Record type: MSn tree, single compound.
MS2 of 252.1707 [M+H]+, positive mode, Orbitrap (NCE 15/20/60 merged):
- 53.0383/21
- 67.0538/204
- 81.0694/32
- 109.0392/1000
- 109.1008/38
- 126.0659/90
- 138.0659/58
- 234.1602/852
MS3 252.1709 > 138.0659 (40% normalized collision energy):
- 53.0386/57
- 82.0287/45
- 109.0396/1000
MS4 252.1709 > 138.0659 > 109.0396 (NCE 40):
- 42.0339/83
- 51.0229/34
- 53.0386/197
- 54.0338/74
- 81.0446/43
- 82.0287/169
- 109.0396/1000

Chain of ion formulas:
C13H22N3O2+ -(C7H14O)-> C6H8N3O+ -(CH3N)-> C5H5N2O+
What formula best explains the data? C13H21N3O2
Predicted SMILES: Cn1cc(C(=O)NCC2(O)CCCCCC2)cn1
